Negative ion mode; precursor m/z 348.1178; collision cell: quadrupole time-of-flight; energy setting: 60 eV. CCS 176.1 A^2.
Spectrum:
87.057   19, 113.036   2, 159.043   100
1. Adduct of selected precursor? [M+HCOO]-
2. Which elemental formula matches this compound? C13H16F3N3O2
3. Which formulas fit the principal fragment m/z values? 159.043 C8H6F3-, 87.057 C3H7N2O-
4. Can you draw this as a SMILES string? CC(NC(N)=O)C(=O)NCCc1ccc(C(F)(F)F)cc1
